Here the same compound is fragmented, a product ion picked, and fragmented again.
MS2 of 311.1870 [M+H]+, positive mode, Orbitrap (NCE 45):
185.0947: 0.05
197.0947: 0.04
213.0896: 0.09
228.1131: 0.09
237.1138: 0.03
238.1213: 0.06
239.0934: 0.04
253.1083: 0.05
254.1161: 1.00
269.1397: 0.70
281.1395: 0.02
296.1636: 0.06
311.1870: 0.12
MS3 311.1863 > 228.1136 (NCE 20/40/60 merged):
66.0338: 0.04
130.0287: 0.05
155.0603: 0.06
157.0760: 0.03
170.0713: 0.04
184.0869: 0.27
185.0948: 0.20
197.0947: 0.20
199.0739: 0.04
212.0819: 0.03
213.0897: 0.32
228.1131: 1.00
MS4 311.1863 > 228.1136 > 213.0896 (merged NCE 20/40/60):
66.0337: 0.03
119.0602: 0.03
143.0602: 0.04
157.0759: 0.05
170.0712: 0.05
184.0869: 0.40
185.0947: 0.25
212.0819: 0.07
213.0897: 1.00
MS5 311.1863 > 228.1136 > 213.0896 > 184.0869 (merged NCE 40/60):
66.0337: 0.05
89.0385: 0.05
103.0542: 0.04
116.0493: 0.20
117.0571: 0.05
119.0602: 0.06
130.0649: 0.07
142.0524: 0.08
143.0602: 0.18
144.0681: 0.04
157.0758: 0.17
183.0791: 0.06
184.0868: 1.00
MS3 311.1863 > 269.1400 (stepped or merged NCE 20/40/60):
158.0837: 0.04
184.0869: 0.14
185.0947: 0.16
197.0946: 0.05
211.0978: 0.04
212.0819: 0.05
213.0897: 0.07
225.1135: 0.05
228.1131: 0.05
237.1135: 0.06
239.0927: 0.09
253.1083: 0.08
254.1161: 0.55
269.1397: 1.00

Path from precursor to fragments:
C18H23N4O+ -(C3H6)-> C15H17N4O+
formula	C18H22N4O
smiles	COc1ccccc1-c1c(C)nn2c(NC(C)C)cc(C)nc12
